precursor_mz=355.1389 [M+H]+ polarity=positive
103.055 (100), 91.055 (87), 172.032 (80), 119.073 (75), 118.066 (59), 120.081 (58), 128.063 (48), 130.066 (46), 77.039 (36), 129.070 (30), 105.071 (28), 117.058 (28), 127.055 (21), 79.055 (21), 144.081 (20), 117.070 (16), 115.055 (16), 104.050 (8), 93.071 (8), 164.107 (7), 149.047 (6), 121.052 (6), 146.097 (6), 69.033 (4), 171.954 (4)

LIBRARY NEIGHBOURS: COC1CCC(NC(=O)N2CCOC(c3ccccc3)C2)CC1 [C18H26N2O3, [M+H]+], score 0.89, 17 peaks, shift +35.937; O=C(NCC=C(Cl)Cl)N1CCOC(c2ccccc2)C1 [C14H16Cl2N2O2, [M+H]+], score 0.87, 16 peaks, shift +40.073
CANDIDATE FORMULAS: C11H15FN10O3 (+1.0 ppm), C18H21ClF2N2O (+1.6 ppm), C8H19ClF4N8O (+2.8 ppm), C16H17F3N4O2 (+3.6 ppm); 80 CHNOPSFCl formulas within 10 ppm
FORMULA: C16H17F3N4O2
SMILES: Cn1cc(NC(=O)N2CCOC(c3ccccc3)C2)c(C(F)(F)F)n1
INSTRUMENT: Bruker timsTOF Pro 2
COLLISION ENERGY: 60 eV
CCS: 180.6
